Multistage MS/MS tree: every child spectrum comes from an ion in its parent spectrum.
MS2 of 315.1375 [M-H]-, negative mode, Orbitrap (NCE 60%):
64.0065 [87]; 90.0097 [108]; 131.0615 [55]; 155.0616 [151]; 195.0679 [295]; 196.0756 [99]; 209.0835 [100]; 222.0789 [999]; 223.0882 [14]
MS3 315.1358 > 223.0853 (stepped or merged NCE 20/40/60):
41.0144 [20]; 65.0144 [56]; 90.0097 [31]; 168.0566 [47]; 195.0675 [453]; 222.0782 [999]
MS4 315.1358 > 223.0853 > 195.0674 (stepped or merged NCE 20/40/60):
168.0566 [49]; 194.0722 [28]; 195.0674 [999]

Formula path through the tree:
C18H15N6- -(C6H6N)-> C12H9N5- -(CH2N)-> C11H7N4-
formula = C18H16N6
smiles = Cc1cccc(-n2ncc3c(NCc4cccnc4)ncnc32)c1
